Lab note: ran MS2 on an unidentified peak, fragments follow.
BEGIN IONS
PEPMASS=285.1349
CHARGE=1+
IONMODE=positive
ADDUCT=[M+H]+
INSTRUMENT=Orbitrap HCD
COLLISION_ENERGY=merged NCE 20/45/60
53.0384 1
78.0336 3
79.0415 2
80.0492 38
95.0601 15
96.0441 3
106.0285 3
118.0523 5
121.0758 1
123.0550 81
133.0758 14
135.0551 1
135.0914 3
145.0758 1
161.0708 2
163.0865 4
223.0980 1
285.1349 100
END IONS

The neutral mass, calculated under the [M+H]+ assumption, is 285.1349 - 1.0073 = 284.1276 Da.
Tolerance 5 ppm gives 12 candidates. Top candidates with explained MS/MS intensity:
C15H16N4O2 +1.0 ppm, 100%
C12H17FN4O3 -3.0 ppm, 100%
C10H17ClN8 +4.1 ppm, 50%
C13H21N2O3P -4.8 ppm, 99%
Tie-break: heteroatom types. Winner C15H16N4O2 (+1.0 ppm, RDBE 10); runner-up C12H17FN4O3 needs more element kinds.
So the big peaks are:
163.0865 C9H11N2O+, loss of C6H6N2O
133.0758 C8H9N2+, loss of C7H8N2O2
123.0550 C6H7N2O+, loss of C9H10N2O
118.0523 C7H6N2+, loss of C8H11N2O2
106.0285 C6H4NO+, loss of C9H13N3O
96.0441 C5H6NO+, loss of C10H11N3O
95.0601 C5H7N2+, loss of C10H10N2O2
80.0492 C5H6N+, loss of C10H11N3O2
Substructure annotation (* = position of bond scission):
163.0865 *C1(c2ncccn2)CCOCC1
123.0550 *NC(=O)c1ccncc1
106.0285 *C(=O)c1ccncc1
96.0441 *NC1(*)CCOCC1
These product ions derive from O=C(NC1(c2ncccn2)CCOCC1)c1ccncc1, molecular formula C15H16N4O2.
